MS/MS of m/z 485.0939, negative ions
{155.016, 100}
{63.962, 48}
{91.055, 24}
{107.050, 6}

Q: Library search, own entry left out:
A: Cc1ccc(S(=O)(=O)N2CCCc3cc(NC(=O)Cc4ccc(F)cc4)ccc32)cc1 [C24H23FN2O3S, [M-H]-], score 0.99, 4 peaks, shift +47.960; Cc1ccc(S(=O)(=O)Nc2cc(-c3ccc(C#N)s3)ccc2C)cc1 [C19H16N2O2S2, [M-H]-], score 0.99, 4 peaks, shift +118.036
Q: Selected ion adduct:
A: [M-H]-
Q: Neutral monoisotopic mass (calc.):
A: 486.1016
Q: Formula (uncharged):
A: C24H23ClN2O5S
Q: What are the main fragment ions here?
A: 155.016 C7H7O2S-, 91.055 C7H7-, 63.962 O2S-
Q: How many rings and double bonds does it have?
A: 14
Q: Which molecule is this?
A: 2-{(4-chlorobenzyl)[(4-methylphenyl)sulfonyl]amino}-N-(2,3-dihydro-1,4-benzodioxin-6-yl)acetamide
Q: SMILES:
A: Clc1ccc(CN(CC(=O)Nc2ccc3c(c2)OCCO3)S(=O)(=O)c2ccc(C)cc2)cc1
Q: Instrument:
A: Orbitrap ID-X
Q: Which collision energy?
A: 60% (normalized)
